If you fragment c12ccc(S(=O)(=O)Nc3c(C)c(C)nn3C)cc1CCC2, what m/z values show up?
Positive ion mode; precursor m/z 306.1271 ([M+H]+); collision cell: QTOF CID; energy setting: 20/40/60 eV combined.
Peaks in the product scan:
(124.088 100) C6H10N3+
(306.128 76) C15H20N3O2S+
(83.060 13)
(97.076 5) C5H9N2+
(107.061 4) C6H7N2+
CCS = 171.3
